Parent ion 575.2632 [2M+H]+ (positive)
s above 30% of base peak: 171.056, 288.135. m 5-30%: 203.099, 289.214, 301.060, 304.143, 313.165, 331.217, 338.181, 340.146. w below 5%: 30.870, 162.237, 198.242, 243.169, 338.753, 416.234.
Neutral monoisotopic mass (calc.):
287.1270
So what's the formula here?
C15H17N3O3
Give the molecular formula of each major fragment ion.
288.135 C15H18N3O3+; 171.056 C10H7N2O+
Give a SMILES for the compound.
O=C(c1ccccc1-c1cn[nH]c1)N1CCOC(CO)C1
Instrument:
Bruker timsTOF Pro 2
Energy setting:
20/40/60 eV combined
Collision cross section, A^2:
240.2
